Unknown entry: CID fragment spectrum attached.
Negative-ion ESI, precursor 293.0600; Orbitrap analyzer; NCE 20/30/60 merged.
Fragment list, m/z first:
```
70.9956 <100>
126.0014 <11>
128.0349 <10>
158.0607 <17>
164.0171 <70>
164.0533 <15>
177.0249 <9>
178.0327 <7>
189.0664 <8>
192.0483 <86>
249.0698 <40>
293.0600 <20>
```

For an [M-H]- ion, the uncharged species has mass 293.0600 + 1.0073 = 294.0673 Da.
Note: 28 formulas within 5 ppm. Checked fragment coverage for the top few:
C11H16F2N2OS2 +0.2 ppm, 83%
C13H14N2O4S -0.5 ppm, 100%
C7H13F3N2O7 -0.7 ppm, 57%
C8H15ClN6O2S +2.4 ppm, 78%
C10H15FN2O5S -4.4 ppm, 83%
Alternative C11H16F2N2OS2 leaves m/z 249.0698 unexplained; C13H14N2O4S annotates it as C12H13N2O2S-.
With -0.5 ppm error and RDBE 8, C13H14N2O4S fits the fragments better than the alternatives.
The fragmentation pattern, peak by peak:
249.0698 C12H13N2O2S-, loss of carbon dioxide (CO2)
164.0171 C8H6NOS-, loss of C5H7NO3
128.0349 C5H6NO3-, loss of C8H7NOS
126.0014 C5H4NOS-, loss of C8H9NO3
Solution: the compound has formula C13H14N2O4S and SMILES Cc1sc(-c2ccco2)nc1C(=O)N(C)C(C)C(=O)O.
